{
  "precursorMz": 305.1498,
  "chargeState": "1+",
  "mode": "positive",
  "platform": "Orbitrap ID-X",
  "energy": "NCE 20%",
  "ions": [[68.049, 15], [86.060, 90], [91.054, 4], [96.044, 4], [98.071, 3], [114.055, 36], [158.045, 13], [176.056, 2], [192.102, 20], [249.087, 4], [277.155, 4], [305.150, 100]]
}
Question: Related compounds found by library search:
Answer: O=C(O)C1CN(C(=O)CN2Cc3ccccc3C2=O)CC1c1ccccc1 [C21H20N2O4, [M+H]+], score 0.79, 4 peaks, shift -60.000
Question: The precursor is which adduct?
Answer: [M+H]+
Question: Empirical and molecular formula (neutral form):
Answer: C16H20N2O4
Question: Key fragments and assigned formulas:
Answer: 192.102 C11H14NO2+, 114.055 C5H8NO2+, 86.060 C4H8NO+
Question: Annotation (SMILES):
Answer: CCCCOc1ccc(NC(=O)N2CC3CC2C(=O)O3)cc1
